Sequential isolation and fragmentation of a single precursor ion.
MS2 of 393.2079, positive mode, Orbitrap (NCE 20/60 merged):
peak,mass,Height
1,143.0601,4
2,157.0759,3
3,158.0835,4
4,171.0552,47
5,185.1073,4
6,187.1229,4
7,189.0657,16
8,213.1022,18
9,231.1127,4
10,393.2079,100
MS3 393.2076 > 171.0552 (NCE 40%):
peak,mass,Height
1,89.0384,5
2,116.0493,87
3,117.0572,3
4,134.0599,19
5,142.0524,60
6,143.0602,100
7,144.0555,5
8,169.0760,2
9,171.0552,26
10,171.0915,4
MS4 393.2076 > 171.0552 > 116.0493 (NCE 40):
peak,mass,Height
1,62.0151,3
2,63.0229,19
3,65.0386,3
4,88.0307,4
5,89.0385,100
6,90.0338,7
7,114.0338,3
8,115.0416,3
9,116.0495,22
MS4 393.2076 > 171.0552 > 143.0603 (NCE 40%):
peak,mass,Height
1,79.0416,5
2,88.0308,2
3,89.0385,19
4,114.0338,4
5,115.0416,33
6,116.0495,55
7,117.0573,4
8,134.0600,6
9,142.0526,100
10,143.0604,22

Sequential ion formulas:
C23H26FN4O+ -(C13H19FN2)-> C10H7N2O+ -(C2HNO)-> C8H6N+
C23H26FN4O+ -(C13H19FN2)-> C10H7N2O+ -(CO)-> C9H7N2+
Which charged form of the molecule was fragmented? [M+H]+. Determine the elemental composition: C23H25FN4O. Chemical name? 1-(4-FLUOROPHENYL)-4-[1-PROPYL-4-(PYRIDIN-4-YL)-1H-PYRROLE-2-CARBONYL]PIPERAZINE. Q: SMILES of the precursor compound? CCCn1cc(-c2ccncc2)cc1C(=O)N1CCN(c2ccc(F)cc2)CC1.
